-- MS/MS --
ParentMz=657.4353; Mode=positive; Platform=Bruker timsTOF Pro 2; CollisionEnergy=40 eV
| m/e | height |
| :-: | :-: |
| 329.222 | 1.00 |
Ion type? [2M+H]+. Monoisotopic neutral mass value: 328.2151. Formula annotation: C20H28N2O2. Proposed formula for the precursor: C40H57N4O4+.
